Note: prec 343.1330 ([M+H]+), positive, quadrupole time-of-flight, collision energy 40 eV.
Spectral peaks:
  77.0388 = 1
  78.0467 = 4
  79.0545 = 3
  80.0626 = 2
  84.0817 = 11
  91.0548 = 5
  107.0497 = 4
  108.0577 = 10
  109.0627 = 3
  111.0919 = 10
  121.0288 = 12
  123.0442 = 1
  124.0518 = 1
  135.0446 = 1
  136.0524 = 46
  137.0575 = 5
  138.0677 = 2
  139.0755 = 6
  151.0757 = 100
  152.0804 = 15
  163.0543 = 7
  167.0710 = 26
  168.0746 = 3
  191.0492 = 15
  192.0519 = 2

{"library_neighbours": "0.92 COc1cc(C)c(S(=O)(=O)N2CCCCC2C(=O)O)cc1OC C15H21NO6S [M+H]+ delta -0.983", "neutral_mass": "342.1249", "candidate_formulas": "C15H22N2O5S (+2.3 ppm), C17H20F2O5 (-6.3 ppm), C13H19ClF4N4 (+6.7 ppm), C17H23ClO5 (+6.8 ppm); 74 CHNOPSFCl formulas within 10 ppm", "formula": "C15H22N2O5S", "fragments": "151.0757 C9H11O2+; 136.0524 C8H8O2+; 84.0817 C5H10N+", "smiles": "COc1cc(C)c(S(=O)(=O)NC2CCCCNC2=O)cc1OC"}
